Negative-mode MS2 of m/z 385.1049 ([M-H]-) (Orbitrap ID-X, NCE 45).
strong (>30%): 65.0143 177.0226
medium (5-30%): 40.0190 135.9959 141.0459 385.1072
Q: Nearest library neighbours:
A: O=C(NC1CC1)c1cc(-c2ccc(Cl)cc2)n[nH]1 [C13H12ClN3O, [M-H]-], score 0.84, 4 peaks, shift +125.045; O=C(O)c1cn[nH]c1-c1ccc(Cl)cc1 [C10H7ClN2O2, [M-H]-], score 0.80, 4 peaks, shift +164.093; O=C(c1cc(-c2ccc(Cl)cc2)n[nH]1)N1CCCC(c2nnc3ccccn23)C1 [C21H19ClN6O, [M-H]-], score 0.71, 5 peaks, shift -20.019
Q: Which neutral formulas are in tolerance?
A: C17H18ClF3N4O (+0.1 ppm), C16H18F3N4O2P (+0.6 ppm), C14H15N10O2P (+1.2 ppm), C15H17F3N6OS (-3.9 ppm); 80 CHNOPSFCl formulas within 5 ppm
Q: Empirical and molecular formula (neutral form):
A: C17H18ClF3N4O
Q: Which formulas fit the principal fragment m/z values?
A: 177.0226 C9H6ClN2-, 65.0143 C3HN2-, 40.0190 C2H2N-
Q: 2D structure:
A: c1ccc(-c2cc(C(=O)NCC3CCN(CC(F)(F)F)C3)[nH]n2)c(Cl)c1
